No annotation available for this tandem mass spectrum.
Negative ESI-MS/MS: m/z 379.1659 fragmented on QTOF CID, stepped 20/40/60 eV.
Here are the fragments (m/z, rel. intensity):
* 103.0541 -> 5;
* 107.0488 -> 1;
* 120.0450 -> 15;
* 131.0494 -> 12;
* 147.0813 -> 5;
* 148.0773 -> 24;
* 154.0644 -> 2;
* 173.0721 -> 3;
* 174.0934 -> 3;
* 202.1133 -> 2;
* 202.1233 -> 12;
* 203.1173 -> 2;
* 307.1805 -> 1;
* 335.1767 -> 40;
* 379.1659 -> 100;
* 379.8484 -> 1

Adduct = [M-H]-
Formula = C22H24N2O4
Smiles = O=C(CCc1ccc(C(=O)O)cc1)NC1CCN(C(=O)c2ccccc2)CC1
